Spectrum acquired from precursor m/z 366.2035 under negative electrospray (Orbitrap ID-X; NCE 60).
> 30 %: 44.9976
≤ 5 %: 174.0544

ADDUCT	[M+HCOO]-
NEUTRAL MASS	321.2052
FORMULA	C17H27N3O3
GROUPS	tertiary amine; urea; morpholine; furan
SMILES	O=C(NCC(c1ccco1)N1CCOCC1)NC1CCCCC1
